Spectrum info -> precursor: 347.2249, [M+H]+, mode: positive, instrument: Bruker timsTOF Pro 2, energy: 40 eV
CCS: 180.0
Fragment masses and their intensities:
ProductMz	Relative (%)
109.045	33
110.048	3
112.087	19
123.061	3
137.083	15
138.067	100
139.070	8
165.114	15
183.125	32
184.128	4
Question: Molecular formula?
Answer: C19H27FN4O
Question: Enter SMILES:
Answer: CCN(C(=O)c1c(C)nn(C)c1N)C(Cc1ccc(F)cc1)C(C)C
